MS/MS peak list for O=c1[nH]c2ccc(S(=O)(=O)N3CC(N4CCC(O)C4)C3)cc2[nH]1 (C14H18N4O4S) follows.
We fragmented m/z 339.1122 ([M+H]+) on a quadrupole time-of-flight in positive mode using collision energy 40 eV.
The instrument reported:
m/z: 133.0402 Int.: 100 "C7H5N2O+",
m/z: 197.0021 Int.: 31 "C7H5N2O3S+",
m/z: 149.0352 Int.: 30,
m/z: 126.0917 Int.: 18 "C7H12NO+",
m/z: 100.0758 Int.: 14 "C5H10NO+",
m/z: 114.0916 Int.: 13 "C6H12NO+",
m/z: 96.0809 Int.: 8 "C6H10N+",
m/z: 105.0448 Int.: 7 "C6H5N2+"
